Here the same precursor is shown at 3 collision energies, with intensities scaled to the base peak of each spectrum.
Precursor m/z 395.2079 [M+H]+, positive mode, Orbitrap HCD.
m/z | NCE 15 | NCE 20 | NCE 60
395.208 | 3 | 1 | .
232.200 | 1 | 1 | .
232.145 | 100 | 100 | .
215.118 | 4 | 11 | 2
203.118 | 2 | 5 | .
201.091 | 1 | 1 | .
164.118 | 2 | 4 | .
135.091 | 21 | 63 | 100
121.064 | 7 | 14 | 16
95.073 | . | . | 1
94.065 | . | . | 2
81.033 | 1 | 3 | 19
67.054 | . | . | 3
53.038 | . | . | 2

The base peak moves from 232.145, C13H18N3O+, at the lowest energy to 135.091, C8H11N2+, at the highest.
- List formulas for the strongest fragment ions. 232.145 C13H18N3O+; 215.118 C13H15N2O+; 135.091 C8H11N2+; 121.064 C8H9O+; 81.033 C5H5O+
- Which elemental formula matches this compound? C22H26N4O3
- Write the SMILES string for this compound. COc1ccc(CNC(=O)N(Cc2ccco2)Cc2nn(C)c3c2CCC3)cc1
